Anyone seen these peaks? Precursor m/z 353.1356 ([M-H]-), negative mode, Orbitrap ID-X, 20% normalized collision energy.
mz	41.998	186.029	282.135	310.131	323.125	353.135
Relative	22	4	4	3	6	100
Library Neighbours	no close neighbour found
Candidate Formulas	C12H27ClN6S2 (+0.5 ppm), C18H27O3PS (+2.9 ppm), C17H18N6O3 (-3.3 ppm); 39 CHNOPSFCl formulas within 5 ppm
Formula	C17H18N6O3
Fragments	323.125 C16H15N6O2-
Rdbe	12
Smiles	CC1CCCN(c2nc3nonc3nc2Nc2ccc3c(c2)OCO3)C1
Name	N-(1,3-benzodioxol-5-yl)-6-(3-methylpiperidin-1-yl)[1,2,5]oxadiazolo[3,4-b]pyrazin-5-amine
